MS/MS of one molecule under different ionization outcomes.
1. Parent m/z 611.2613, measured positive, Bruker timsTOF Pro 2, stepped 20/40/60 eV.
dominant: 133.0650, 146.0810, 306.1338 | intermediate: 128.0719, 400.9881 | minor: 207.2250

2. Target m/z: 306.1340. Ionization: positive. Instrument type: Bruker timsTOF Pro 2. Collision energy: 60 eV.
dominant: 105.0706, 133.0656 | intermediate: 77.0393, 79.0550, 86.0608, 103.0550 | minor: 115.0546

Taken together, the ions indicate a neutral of 305.1270 from 611.2613 as [2M+H]+; 305.1267 from 306.1340 as [M+H]+.
formula: C16H19NO5
fragments: from the [M+H]+ precursor, 133.0656 C9H9O+; 105.0706 C8H9+; 103.0550 C8H7+; 79.0550 C6H7+; 77.0393 C6H5+
smiles: c1ccc2c(c1)OCCC2C(=O)N1CCOCC1CC(=O)O
